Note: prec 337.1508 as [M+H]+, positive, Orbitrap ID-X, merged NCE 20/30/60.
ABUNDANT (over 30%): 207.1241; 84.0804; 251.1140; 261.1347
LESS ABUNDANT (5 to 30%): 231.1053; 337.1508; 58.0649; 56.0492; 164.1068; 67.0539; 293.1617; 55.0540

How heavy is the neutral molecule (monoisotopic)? 336.1434
What's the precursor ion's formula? C15H21N4O5+
m/z 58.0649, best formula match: C3H8N+
Which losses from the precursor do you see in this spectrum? CO2 (carbon dioxide) to 293.1617
Any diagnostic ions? 84.0804 = tetrahydropyridinium (piperidine type)
Which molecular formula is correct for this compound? C15H20N4O5
What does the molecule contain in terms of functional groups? carboxylic acid; amide; methoxy; piperidine
Predicted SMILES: COCCC(=O)N1CCC(NC(=O)c2cnc(C(=O)O)cn2)CC1
